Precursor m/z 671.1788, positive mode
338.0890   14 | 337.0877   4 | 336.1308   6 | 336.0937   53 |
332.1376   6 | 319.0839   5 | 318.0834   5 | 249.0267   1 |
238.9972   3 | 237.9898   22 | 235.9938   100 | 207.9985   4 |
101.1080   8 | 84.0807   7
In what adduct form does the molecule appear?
[2M+H]+
Monoisotopic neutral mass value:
335.0859
Molecular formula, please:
C16H18ClN3OS
Determine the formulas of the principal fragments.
336.0937 C16H19ClN3OS+; 318.0834 C16H17ClN3S+; 235.9938 C11H7ClNOS+; 207.9985 C10H7ClNS+; 101.1080 C5H13N2+; 84.0807 C5H10N+
What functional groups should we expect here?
amide; primary amine; benzene ring; pyrrolidine; thiazole; aryl chloride
Molecular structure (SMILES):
NCC1CCN(C(=O)Cc2csc(-c3ccccc3Cl)n2)C1
Can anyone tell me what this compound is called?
1-[3-(aminomethyl)pyrrolidin-1-yl]-2-[2-(2-chlorophenyl)-1,3-thiazol-4-yl]ethan-1-one
Instrument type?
Bruker timsTOF Pro 2
Collision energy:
60 eV
Collision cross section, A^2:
238.8
